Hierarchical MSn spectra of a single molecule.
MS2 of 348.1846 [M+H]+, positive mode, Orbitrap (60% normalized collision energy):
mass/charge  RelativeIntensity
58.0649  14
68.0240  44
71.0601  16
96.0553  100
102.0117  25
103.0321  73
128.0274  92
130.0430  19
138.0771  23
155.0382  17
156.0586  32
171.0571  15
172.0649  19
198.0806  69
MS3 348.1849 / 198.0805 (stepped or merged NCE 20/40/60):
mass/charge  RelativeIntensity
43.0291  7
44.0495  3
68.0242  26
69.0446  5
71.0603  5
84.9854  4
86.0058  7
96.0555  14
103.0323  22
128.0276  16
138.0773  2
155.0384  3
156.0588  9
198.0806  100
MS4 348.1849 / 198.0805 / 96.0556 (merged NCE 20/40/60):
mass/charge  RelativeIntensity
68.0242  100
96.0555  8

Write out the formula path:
C17H26N5OS+, minus C10H14O gives C7H12N5S+
Q: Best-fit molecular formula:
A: C17H25N5OS
Q: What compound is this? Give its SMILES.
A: CCNc1nc(NC(C)C)nc(SCCOc2ccc(C)cc2)n1
